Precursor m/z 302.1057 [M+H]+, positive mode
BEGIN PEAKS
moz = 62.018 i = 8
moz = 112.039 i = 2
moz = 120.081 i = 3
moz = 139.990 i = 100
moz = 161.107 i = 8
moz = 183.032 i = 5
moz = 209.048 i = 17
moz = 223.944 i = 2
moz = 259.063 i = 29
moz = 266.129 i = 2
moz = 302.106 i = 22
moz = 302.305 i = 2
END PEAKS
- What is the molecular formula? C16H16ClN3O
- Can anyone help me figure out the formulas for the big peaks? 259.063 C14H12ClN2O+, 209.048 C10H10ClN2O+, 183.032 C8H8ClN2O+, 161.107 C10H13N2+, 139.990 C6H3ClNO+
- Compound: 1-(2-CHLORONICOTINOYL)-4-PHENYLPIPERAZINE
- Give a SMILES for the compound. O=C(c1cccnc1Cl)N1CCN(c2ccccc2)CC1
- Instrument: Orbitrap ID-X
- Collision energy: NCE 30
